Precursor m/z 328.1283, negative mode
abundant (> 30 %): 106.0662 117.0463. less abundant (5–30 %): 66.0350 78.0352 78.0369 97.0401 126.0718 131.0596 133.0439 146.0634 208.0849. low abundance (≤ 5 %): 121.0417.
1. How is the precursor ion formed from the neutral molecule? [M-H]-
2. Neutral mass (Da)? 329.1351
3. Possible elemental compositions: C15H18F3N3O2 (+1.4 ppm), C12H19F4N3O3 (-2.1 ppm), C14H26Cl2FNO2 (+9.5 ppm); 48 CHNOPSFCl formulas within 10 ppm
4. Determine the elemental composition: C15H18F3N3O2
5. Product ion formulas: 126.0718 C7H9FN-; 117.0463 C7H5N2-; 106.0662 C7H8N-; 97.0401 C4H5N2O-; 78.0352 C5H4N-
6. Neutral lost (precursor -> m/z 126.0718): C8H8F2N2O2
7. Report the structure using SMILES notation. CC1(C)C(C(F)(F)F)CCN1C(=O)CNC(=O)c1cccnc1
8. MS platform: Bruker timsTOF Pro 2
9. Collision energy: 60 eV
10. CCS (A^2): 173.6
